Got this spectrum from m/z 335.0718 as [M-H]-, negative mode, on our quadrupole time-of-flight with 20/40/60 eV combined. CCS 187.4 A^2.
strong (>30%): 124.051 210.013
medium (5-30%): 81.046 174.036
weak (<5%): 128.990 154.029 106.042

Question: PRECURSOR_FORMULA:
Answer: C15H13ClFN4O2-
Question: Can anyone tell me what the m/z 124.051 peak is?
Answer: C5H6N3O-
Question: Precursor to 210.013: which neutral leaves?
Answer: C5H7N3O
Question: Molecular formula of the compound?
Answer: C15H14ClFN4O2
Question: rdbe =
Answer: 10
Question: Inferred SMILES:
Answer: c1cc(CC(=O)NC2CC(=O)N(c3ccc(Cl)c(F)c3)C2)[nH]n1
